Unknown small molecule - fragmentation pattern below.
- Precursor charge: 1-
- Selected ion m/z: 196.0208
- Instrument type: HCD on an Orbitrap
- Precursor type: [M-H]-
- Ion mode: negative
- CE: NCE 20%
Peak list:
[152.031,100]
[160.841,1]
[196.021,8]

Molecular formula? C9H5F2NO2. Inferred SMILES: O=C(O)c1cc2c(F)cc(F)cc2[nH]1.
